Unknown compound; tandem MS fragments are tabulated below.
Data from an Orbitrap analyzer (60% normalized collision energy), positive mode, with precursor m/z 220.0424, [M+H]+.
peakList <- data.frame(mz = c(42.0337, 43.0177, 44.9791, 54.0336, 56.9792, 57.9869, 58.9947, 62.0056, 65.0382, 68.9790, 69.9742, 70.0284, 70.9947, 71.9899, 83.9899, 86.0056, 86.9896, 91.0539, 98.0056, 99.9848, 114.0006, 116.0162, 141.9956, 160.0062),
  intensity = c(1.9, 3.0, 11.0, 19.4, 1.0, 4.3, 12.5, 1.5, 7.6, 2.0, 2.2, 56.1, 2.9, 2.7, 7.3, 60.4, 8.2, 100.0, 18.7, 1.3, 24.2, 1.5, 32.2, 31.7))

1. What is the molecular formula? C11H9NO2S
2. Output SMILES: c1ccc(Cc2ncc(C(=O)O)s2)cc1
